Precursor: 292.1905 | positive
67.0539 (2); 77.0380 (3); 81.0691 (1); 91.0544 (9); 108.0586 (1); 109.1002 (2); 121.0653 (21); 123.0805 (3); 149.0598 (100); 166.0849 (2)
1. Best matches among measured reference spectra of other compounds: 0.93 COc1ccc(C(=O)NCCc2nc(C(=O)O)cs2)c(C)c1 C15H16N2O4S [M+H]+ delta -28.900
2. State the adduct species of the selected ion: [M+H]+
3. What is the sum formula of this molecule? C17H25NO3
4. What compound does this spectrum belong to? N-[(1-hydroxycycloheptyl)methyl]-4-methoxy-2-methylbenzamide
5. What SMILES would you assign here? COc1ccc(C(=O)NCC2(O)CCCCCC2)c(C)c1
6. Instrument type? Bruker timsTOF Pro 2
7. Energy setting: 40 eV
8. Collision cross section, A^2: 172.8
